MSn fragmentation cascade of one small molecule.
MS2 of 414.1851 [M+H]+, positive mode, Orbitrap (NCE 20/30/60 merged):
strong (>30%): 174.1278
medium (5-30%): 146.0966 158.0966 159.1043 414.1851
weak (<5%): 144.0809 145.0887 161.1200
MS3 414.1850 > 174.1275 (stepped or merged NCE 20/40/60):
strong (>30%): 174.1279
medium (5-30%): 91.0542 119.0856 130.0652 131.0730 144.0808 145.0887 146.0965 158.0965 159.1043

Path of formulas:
C22H28N3O3S+ -(C10H12N2O3S)-> C12H16N+
{"formula": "C22H27N3O3S", "smiles": "c12c(C)cc(C)cc1N(CC(=O)N1c3ccc(S(N)(=O)=O)cc3CC1C)CCC2"}
